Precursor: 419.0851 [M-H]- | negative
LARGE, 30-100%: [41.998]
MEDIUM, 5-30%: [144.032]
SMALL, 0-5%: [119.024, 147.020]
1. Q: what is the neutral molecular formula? C18H20N4O4S2
2. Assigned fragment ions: 41.998 CNO-
3. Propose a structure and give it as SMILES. CCC(NC(=O)c1nnc(-c2ccc(S(=O)(=O)N(C)C)cc2)o1)c1cccs1
4. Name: 5-[4-(DIMETHYLSULFAMOYL)PHENYL]-N-[1-(THIOPHEN-2-YL)PROPYL]-1,3,4-OXADIAZOLE-2-CARBOXAMIDE
5. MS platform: Orbitrap ID-X
6. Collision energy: NCE 60%
